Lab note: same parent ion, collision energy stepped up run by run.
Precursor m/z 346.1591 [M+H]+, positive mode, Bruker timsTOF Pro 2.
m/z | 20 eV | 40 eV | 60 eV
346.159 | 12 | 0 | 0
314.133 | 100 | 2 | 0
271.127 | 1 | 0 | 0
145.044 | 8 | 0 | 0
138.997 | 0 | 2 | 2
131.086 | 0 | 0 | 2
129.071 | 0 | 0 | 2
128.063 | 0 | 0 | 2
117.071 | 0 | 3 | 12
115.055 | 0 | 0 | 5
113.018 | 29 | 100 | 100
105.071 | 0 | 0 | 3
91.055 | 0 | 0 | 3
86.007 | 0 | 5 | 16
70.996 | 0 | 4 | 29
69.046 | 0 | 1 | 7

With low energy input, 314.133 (C17H20N3OS+) is the prominent product ion; with high energy input, 113.018 (C4H5N2S+) is.
Fragment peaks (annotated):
314.133 C17H20N3OS+; 117.071 C9H9+; 113.018 C4H5N2S+; 86.007 C3H4NS+
Q: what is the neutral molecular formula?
C18H23N3O2S
Compound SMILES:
COCc1csc(NC(=O)NCC2CCc3ccccc3CC2)n1
